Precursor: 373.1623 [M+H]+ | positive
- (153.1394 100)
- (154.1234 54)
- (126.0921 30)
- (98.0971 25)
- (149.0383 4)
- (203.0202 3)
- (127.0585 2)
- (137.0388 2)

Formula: C17H28N2O3S2
Fragments: 154.1234 C9H16NO+, 153.1394 C9H17N2+, 126.0921 C7H12NO+, 98.0971 C6H12N+
Smiles: CC(C)(C)c1ccc(S(=O)(=O)NCCCN2CCCCCC2=O)s1
Instrument: Bruker timsTOF Pro 2
Collision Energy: 40 eV
Ccs: 192.2
